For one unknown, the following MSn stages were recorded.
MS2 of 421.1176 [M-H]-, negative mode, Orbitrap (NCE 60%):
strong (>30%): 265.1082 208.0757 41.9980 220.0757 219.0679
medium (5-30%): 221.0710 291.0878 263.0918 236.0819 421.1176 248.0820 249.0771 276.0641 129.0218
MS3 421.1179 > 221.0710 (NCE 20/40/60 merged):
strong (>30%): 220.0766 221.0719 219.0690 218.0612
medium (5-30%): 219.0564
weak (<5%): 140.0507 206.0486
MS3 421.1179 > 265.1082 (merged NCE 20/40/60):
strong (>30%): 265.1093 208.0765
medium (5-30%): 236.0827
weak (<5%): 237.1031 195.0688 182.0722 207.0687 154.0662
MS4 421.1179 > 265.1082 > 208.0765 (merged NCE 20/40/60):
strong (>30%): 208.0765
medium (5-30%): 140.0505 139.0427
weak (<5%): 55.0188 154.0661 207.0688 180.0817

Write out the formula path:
C21H18ClN6O2- -(C7H9ClN4O)-> C14H9N2O-
C21H18ClN6O2- -(C6H5ClN2O)-> C15H13N4O-
1. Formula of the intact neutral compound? C21H19ClN6O2
2. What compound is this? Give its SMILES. CCn1cc(Cl)c(C(=O)N2CCc3c(nc4cc(-c5ccccc5)[nH]n4c3=O)C2)n1
